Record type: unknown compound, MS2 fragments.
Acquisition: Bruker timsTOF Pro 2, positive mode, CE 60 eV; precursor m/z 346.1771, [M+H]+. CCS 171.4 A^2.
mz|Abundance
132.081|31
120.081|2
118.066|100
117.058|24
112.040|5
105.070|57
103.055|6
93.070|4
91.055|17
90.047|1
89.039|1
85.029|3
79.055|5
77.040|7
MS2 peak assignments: 132.081 C9H10N+; 118.066 C8H8N+; 117.058 C8H7N+; 105.070 C8H9+; 103.055 C8H7+; 91.055 C7H7+; 79.055 C6H7+; 77.040 C6H5+
What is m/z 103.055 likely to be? C8H7+
What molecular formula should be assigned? C18H23N3O4
Note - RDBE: 9
What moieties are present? amide, tertiary amine, benzene ring, morpholine
Tentative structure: Cc1cc(OCC(=O)NCc2ccccc2CN2CCOCC2)no1
